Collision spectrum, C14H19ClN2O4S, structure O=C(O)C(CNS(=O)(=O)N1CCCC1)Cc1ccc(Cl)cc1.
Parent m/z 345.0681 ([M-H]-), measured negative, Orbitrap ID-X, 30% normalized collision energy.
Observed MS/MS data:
# s, 30-100%
107.976, 273.995 [C10H9ClNO4S-]
# m, 5-30%
77.965 [NO2S-], 149.039 [C4H9N2O2S-]
